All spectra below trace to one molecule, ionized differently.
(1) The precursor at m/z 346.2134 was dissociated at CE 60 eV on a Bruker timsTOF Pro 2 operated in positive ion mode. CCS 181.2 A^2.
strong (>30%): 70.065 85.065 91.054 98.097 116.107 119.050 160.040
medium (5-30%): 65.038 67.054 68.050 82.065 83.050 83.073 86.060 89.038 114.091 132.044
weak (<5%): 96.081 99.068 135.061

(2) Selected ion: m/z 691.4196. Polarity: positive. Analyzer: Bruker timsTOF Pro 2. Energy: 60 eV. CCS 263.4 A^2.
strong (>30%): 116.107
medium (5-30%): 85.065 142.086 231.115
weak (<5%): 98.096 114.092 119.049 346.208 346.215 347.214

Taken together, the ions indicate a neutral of 345.2061 from 346.2134 as [M+H]+, 345.2062 from 691.4196 as [2M+H]+.
- Proposed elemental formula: C19H27N3O3
- Exercise: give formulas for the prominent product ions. from the [2M+H]+ precursor, 231.115 C13H15N2O2+; 142.086 C7H12NO2+; 116.107 C6H14NO+; 114.092 C6H12NO+; 85.065 C5H9O+
- Which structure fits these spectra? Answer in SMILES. CN(CC1CCCO1)C(=O)NCc1cccc(C(=O)N2CCCC2)c1
